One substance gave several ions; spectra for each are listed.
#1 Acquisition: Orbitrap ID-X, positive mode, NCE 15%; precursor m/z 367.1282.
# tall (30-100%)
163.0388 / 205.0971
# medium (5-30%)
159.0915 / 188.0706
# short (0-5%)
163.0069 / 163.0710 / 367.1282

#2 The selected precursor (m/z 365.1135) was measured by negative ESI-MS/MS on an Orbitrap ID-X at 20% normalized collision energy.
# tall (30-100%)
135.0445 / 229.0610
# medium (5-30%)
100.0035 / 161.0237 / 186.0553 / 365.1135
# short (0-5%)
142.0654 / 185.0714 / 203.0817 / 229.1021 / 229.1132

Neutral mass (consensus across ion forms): 366.1209 from 367.1282 as [M+H]+, 366.1208 from 365.1135 as [M-H]-
1. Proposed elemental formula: C20H18N2O5
2. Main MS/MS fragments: from the [M-H]- precursor, 229.0610 C12H9N2O3-; 186.0553 C11H8NO2-; 161.0237 C9H5O3-; 135.0445 C8H7O2-; 100.0035 C3H2NO3-
3. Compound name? N-Caffeoyltryptophan
4. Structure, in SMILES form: O=C(C=Cc1ccc(O)c(O)c1)NC(Cc1c[nH]c2ccccc12)C(=O)O
5. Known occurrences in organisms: Coffea canephora
